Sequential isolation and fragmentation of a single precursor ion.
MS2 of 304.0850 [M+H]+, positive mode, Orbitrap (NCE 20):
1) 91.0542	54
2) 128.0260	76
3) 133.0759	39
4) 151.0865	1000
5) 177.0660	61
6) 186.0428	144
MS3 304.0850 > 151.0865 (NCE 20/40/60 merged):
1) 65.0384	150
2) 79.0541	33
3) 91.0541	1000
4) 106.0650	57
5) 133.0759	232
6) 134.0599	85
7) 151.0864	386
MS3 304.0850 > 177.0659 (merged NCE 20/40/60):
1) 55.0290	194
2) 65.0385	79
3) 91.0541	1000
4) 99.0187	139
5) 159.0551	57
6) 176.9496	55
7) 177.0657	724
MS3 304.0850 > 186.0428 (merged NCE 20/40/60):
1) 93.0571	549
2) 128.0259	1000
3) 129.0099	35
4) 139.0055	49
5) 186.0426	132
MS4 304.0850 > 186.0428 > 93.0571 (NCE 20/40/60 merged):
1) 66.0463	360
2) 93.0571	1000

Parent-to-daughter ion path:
C15H15ClN3O2+ -(C7H4ClNO)-> C8H11N2O+
C15H15ClN3O2+ -(C6H6ClN)-> C9H9N2O2+
C15H15ClN3O2+ -(C8H6O)-> C7H9ClN3O+ -(CH2ClN2O)-> C6H7N+
{"formula": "C15H14ClN3O2", "smiles": "O=C(Cc1ccccc1)NNC(=O)Nc1cccc(Cl)c1"}
